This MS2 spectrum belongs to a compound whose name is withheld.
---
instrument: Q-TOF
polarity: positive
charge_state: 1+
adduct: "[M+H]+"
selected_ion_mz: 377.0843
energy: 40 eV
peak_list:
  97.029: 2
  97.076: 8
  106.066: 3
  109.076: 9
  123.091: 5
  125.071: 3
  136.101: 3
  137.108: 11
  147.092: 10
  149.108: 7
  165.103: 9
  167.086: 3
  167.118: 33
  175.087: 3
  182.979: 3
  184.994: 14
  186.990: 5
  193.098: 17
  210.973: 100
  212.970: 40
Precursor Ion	C17H18ClN4O2S+
Fragments	210.973 C8H4ClN2OS+, 193.098 C10H13N2O2+, 184.994 C7H6ClN2S+, 167.118 C9H15N2O+, 165.103 C9H13N2O+, 147.092 C9H11N2+, 137.108 C8H13N2+, 109.076 C6H9N2+
Formula	C17H17ClN4O2S
Rdbe	11
Groups	amide, benzene ring, pyrazole, thiazole, aryl chloride
Smiles	Cc1c(C2OCCC2C(=O)Nc2nc3ccc(Cl)cc3s2)cnn1C
